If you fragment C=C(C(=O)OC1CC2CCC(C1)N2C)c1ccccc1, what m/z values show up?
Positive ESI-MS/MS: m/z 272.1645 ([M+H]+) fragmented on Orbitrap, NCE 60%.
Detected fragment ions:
[44.0494, 3] = C2H6N+
[67.0541, 22] = C5H7+
[68.0494, 3] = C4H6N+
[70.0650, 3] = C4H8N+
[77.0384, 5] = C6H5+
[82.0650, 2] = C5H8N+
[83.0728, 3] = C5H9N+
[91.0541, 33] = C7H7+
[93.0697, 100] = C7H9+
[95.0491, 12] = C6H7O+
[95.0728, 2] = C6H9N+
[95.0854, 6] = C7H11+
[96.0807, 3] = C6H10N+
[103.0541, 18] = C8H7+
[124.1120, 72] = C8H14N+
